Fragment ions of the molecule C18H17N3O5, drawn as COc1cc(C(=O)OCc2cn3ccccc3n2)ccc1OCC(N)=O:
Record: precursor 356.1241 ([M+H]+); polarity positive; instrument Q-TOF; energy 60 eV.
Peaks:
78.034 [145], 105.045 [804], 123.044 [44], 131.061 [999], 151.039 [123]
